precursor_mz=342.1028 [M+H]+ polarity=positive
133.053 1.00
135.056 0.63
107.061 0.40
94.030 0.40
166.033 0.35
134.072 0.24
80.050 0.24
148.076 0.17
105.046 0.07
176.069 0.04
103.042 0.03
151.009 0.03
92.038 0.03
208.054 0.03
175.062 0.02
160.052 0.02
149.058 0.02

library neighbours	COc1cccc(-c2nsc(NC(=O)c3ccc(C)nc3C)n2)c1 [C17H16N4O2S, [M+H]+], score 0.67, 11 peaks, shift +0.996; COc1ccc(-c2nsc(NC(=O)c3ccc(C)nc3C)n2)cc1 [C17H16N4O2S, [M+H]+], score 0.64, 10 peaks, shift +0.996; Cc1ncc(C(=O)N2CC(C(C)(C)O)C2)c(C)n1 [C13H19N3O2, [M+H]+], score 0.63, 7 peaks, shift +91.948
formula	C16H15N5O2S
fragments	135.056 C7H7N2O+, 134.072 C7H8N3+, 107.061 C6H7N2+, 105.046 C6H5N2+, 92.038 C5H4N2+
groups	amide; methoxy; benzene ring; pyrimidine
smiles	COc1ccc(-c2nsc(NC(=O)c3cnc(C)nc3C)n2)cc1
name	N-[3-(4-methoxyphenyl)-1,2,4-thiadiazol-5-yl]-2,4-dimethylpyrimidine-5-carboxamide
instrument	Bruker timsTOF Pro 2
collision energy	60 eV
ccs	186.0
